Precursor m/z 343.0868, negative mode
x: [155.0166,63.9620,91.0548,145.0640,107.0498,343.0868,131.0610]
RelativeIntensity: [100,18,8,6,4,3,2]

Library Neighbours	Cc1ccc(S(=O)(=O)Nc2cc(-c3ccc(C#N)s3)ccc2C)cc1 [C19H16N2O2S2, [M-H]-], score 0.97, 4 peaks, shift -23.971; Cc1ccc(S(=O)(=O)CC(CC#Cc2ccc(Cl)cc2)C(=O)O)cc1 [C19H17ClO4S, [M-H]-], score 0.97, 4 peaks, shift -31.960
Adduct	[M-H]-
Candidate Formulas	C16H16N4O3S (-0.7 ppm), C16H13F5N2O (-2.1 ppm), C10H18ClF5N2O3 (+4.3 ppm), C14H23Cl2FO4 (-4.8 ppm); 46 CHNOPSFCl formulas within 5 ppm
Formula	C16H16N4O3S
Smiles	Cc1ccc(S(=O)(=O)Nc2cccc(-n3cn[nH]c3=O)c2C)cc1
Instrument	Orbitrap ID-X
Collision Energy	NCE 45
